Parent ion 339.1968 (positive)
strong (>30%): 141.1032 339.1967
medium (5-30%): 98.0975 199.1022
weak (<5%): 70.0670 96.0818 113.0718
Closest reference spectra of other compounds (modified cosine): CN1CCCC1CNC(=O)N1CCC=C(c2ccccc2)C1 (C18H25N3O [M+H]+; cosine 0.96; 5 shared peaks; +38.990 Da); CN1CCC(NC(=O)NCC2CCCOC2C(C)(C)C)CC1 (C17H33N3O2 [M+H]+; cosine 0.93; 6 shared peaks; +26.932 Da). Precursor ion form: [M+H]+. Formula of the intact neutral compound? C15H26N6OS. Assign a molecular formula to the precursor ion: C15H27N6OS+. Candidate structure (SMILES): CCc1nsc(N2CCN(C(=O)NC3CCN(C)CC3)CC2)n1. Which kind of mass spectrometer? Bruker timsTOF Pro 2. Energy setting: 20/40/60 eV combined. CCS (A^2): 178.0.
